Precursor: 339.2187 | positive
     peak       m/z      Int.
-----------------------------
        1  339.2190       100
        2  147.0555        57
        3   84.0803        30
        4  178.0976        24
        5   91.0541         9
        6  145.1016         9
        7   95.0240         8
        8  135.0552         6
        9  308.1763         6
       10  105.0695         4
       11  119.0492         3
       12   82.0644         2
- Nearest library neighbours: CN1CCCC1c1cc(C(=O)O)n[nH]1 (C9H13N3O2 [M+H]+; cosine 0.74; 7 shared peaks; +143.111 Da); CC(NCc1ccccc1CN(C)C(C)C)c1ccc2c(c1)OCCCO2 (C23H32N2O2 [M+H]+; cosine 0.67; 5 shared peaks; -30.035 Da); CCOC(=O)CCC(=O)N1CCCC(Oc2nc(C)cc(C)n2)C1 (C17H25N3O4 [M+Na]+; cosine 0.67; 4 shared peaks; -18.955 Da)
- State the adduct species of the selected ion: [M+H]+
- Based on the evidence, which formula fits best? C20H26N4O
- Which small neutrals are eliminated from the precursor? CH5N (methylamine) to 308.1763
- Characteristic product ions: 91.0541 = benzyl/tropylium
- Putative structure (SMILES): Cc1ccccc1C1CCN(C(=O)c2cc(C3CCCN3C)n[nH]2)C1
- Compound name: 5-[3-(2-methylphenyl)pyrrolidine-1-carbonyl]-3-(1-methylpyrrolidin-2-yl)-1H-pyrazole
- Instrument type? Bruker timsTOF Pro 2
- Collision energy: 20/40/60 eV combined
- CCS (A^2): 195.1
